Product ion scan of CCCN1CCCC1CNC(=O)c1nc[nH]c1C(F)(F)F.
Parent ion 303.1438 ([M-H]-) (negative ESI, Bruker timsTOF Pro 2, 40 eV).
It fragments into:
# high (>30%)
138.0111 [C5HFN3O-] 151.0187 219.0692 [C10H8FN4O-]
# mid (5-30%)
115.0113 [C4HF2N2-] 135.0182 [C4H2F3N2-] 152.0279 [C6H3FN3O-] 172.0366 199.0630 200.0717 220.0761 [C10H9FN4O-] 243.1251 [C13H15N4O-] 263.1302 [C13H16FN4O-]
# low (<5%)
92.0253 [C4H2N3-] 95.0049 [C4FN2-] 111.0000 134.0093 [C4HF3N2-] 158.0358 160.0522 171.0683 221.0856 [C10H10FN4O-]
